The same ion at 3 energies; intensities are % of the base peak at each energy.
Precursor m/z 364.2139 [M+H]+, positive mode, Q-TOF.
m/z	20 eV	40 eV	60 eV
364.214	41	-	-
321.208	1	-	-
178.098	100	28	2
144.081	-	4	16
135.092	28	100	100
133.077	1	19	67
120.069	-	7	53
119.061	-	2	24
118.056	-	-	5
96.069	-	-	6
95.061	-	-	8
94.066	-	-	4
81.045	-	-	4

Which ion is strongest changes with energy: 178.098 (C9H12N3O+) at the low end, 135.092 (C8H11N2+) at the high end.
1. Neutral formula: C21H25N5O
2. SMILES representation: c1cn(C)c(C(NC(=O)N2CCCn3c(cc4ccccc43)C2)C2CC2)n1
